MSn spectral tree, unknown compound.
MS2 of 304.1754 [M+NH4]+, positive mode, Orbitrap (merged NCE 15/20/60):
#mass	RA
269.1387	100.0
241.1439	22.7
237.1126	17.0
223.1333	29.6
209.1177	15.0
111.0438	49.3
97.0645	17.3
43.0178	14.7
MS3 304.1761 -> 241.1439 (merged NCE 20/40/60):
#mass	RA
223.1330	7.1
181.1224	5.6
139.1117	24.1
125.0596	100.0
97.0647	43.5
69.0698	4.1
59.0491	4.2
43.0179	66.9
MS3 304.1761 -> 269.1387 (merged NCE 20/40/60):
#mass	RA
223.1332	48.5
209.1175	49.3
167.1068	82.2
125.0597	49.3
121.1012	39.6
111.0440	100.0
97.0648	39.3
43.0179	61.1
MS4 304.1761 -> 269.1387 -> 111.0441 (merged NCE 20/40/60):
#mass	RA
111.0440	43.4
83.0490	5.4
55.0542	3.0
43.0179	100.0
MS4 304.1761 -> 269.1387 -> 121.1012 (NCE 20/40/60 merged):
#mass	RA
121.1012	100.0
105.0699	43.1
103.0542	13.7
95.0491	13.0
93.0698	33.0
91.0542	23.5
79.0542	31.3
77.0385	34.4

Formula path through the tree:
C14H26NO6+ -(CH5NO2)-> C13H21O4+
C14H26NO6+ -(H5NO)-> C14H21O5+ -(C8H14O3)-> C6H7O2+
C14H26NO6+ -(H5NO)-> C14H21O5+ -(C5H8O5)-> C9H13+
Formula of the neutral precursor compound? C14H22O6
Assigned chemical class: Fatty Acyls / Fatty alcohols
Proposed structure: CCC(C)(C(=O)CC1C(=O)OC(C)(O)C1C)C(=O)OC
Name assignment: methyl 2-ethyl-4-[(3R,4R,5S)-5-hydroxy-4,5-dimethyl-2-oxooxolan-3-yl]-2-methyl-3-oxobutanoate
In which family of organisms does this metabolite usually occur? Pleosporaceae
